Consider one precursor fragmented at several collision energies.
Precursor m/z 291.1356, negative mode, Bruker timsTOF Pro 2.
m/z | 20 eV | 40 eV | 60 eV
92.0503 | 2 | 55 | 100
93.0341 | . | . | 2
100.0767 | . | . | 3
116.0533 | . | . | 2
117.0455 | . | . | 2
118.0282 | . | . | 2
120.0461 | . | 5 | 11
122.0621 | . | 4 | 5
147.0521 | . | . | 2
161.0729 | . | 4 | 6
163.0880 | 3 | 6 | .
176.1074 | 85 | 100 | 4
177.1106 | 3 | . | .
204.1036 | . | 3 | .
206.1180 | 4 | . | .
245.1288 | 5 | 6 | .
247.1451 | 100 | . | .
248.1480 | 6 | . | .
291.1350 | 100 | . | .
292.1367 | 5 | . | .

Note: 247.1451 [C14H19N2O2-] is the top peak at low CE, replaced by 92.0503 [C6H6N-] once the energy is high.
1. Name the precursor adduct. [M-H]-
2. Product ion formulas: 247.1451 C14H19N2O2-, 176.1074 C11H14NO-, 120.0461 C7H6NO-, 92.0503 C6H6N-
3. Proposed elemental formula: C15H20N2O4
4. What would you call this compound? 2-{[4-(3-methylbutanamido)phenyl]formamido}propanoic acid
5. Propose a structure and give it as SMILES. CC(C)CC(=O)Nc1ccc(C(=O)NC(C)C(=O)O)cc1
